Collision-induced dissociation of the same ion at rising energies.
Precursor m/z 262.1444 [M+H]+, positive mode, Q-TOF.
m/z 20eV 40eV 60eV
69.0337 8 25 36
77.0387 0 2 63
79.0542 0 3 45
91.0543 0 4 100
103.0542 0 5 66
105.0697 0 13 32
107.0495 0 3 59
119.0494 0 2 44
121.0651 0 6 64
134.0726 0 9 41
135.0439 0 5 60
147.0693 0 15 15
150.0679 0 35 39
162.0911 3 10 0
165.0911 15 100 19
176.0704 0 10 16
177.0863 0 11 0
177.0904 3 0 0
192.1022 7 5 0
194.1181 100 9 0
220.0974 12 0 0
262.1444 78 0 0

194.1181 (C11H16NO2+) rules the low-energy spectrum, and 91.0543 (C7H7+) rules the high-energy one.
1. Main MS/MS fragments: 220.0974 C12H14NO3+, 194.1181 C11H16NO2+, 176.0704 C10H10NO2+, 165.0911 C10H13O2+, 162.0911 C10H12NO+, 150.0679 C9H10O2+, 147.0693 C9H9NO+, 135.0439 C8H7O2+
2. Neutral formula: C15H19NO3
3. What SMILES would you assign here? c12cc(OC)c(OC)cc1CN(C(=O)C1CC1)CC2
